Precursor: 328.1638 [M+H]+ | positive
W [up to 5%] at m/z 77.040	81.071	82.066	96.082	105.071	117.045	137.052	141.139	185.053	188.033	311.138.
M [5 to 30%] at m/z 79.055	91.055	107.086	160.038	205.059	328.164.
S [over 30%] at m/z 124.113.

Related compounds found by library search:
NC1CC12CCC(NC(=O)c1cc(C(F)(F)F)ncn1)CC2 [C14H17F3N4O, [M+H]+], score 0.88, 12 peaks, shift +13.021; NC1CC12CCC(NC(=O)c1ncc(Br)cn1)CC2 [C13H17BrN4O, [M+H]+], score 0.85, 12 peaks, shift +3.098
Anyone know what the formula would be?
C16H20F3N3O
Detected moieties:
amide, primary amine, pyridine, trifluoromethyl
Proposed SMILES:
NC1CC12CCC(NC(=O)Cc1cnccc1C(F)(F)F)CC2
MS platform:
Bruker timsTOF Pro 2
CE:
stepped 20/40/60 eV
Collision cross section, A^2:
206.4
